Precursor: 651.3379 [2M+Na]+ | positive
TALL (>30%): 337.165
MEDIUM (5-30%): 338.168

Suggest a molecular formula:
C17H22N4O2
Which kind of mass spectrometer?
Bruker timsTOF Pro 2
Energy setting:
40 eV
Collision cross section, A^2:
250.7
